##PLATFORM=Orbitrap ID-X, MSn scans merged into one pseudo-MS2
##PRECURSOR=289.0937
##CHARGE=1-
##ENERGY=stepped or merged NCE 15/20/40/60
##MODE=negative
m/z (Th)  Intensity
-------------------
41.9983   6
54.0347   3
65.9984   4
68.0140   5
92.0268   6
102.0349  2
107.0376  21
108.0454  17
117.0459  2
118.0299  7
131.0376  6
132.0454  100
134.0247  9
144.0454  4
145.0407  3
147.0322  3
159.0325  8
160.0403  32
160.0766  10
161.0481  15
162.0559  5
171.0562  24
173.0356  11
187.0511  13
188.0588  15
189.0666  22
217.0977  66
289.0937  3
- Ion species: [M-H]-
- Formula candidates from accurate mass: C9H18F3N2O3P (+0.9 ppm), C11H16F2N4OS (-1.1 ppm), C11H22ClF2O2P (-1.5 ppm), C13H14N4O4 (-1.8 ppm), C15H21Cl2F (+1.9 ppm); 17 CHNOPSFCl formulas within 5 ppm
- Molecular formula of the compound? C13H14N4O4
- Please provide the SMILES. CCOc1ccccc1NC(=O)c1cn(CC(=O)O)nn1
